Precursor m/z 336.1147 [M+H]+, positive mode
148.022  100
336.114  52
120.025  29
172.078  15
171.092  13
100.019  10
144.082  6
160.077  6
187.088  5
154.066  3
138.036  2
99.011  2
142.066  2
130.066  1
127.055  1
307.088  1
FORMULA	C19H14FN3O2
PRECURSOR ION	C19H15FN3O2+
RDBE	14
SMILES	N#Cc1cc(C(=O)N2CCC3(C2)C(=O)Nc2ccccc23)ccc1F
INSTRUMENT	Bruker timsTOF Pro 2
COLLISION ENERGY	20/40/60 eV combined
CCS	180.4
